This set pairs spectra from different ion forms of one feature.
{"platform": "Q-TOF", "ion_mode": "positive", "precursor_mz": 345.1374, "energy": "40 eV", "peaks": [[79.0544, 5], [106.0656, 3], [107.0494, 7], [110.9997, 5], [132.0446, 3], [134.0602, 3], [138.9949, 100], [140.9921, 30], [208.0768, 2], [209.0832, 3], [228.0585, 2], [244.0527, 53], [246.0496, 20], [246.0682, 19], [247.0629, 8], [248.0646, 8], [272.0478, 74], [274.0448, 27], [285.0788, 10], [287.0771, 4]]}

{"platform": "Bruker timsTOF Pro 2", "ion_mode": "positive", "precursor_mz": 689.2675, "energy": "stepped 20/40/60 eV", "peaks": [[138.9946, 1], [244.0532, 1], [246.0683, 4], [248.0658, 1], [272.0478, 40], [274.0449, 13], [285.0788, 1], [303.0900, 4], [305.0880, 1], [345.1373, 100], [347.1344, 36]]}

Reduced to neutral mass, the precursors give 344.1301 from 345.1374 as [M+H]+, 344.1301 from 689.2675 as [2M+H]+.
Question: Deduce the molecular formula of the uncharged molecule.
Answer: C19H21ClN2O2
Question: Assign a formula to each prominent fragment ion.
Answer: from the [2M+H]+ precursor, 345.1373 C19H22ClN2O2+; 303.0900 C16H16ClN2O2+; 272.0478 C15H11ClNO2+; 246.0683 C14H13ClNO+
Question: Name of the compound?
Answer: 5-(2-chlorobenzamido)-N,2-dimethyl-N-(propan-2-yl)benzamide
Question: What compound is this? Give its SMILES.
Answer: O=C(c1cc(NC(=O)c2ccccc2Cl)ccc1C)N(C)C(C)C
